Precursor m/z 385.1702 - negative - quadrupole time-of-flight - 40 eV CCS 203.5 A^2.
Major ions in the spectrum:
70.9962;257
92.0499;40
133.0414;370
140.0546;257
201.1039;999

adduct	[M-H]-
formula	C20H26N4O2S
smiles	Cc1nc(C(C)C)sc1C(=O)Nc1ccccc1N1CCC(C(N)=O)CC1
